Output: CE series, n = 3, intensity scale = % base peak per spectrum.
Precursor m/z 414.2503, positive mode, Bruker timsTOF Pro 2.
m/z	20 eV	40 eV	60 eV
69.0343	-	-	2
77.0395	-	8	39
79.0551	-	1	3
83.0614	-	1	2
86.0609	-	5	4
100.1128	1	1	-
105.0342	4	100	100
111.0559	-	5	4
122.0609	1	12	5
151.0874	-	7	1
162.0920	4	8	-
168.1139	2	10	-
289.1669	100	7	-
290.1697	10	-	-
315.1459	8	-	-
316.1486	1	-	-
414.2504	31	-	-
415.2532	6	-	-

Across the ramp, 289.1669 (C15H21N4O2+) is the base peak at the low end and 105.0342 (C7H5O+) at the high end.
1. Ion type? [M+H]+
2. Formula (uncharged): C22H31N5O3
3. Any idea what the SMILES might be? CC(C)(NC(=O)c1ccccc1)c1noc(CCCNC(=O)NC2CCCCC2)n1
